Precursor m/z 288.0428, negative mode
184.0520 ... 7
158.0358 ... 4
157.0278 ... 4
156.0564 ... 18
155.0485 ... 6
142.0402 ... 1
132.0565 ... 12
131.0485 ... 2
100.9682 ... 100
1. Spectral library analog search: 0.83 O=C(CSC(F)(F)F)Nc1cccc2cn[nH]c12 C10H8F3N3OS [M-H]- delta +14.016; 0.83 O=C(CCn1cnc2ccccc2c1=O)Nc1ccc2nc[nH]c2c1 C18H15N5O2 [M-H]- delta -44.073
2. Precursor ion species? [M-H]-
3. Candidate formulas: C11H10F3N3OS (+1.4 ppm), C8H9ClFN7O2 (+3.6 ppm), C8H18Cl2N3O2P (-4.5 ppm), C8H8F5N3O3 (+5.2 ppm); 51 CHNOPSFCl formulas within 10 ppm
4. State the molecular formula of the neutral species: C11H10F3N3OS
5. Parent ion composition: C11H9F3N3OS-
6. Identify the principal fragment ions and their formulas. 156.0564 C9H6N3-, 132.0565 C7H6N3-, 100.9682 CF3S-
7. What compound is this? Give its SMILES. FC(F)(F)SC(C)C(=O)Nc1cccc2cn[nH]c12
8. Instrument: Bruker timsTOF Pro 2
9. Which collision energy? 60 eV
10. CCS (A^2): 155.0
